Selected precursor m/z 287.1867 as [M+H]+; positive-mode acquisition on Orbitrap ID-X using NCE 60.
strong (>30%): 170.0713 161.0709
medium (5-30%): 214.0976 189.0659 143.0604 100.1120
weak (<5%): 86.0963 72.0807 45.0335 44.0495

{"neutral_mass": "286.1794", "fragments": "214.0976 C12H12N3O+, 170.0713 C10H8N3+, 143.0604 C9H7N2+", "neutral_losses": "C4H11N (diethylamine) to 214.0976", "formula": "C16H22N4O", "groups": "amide; tertiary amine; aniline nitrogen; benzene ring; pyridine", "smiles": "C(=O)(NCCN(CC)CC)c1ccc2cc(N)ccc2n1"}
